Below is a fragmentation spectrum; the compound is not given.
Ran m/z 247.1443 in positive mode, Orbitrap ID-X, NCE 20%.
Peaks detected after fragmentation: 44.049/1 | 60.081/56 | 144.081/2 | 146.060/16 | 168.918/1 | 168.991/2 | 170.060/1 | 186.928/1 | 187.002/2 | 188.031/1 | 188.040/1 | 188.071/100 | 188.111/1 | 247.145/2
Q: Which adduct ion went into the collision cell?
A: [M]+
Q: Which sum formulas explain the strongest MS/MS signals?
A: 188.071 C11H10NO2+; 60.081 C3H10N+
Q: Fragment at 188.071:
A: C11H10NO2+
Q: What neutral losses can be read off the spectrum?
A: C3H9N (trimethylamine) to 188.071
Q: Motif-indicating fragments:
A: 60.081 = protonated trimethylamine
Q: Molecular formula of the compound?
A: C14H19N2O2+
Q: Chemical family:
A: Carboxylic acids and derivatives / Amino acids, peptides, and analogues
Q: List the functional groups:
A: carboxylic acid; quaternary ammonium; benzene ring; indole
Q: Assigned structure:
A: C[N+](C)(C)C(Cc1c[nH]c2ccccc12)C(=O)O
Q: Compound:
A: Hypaphorine
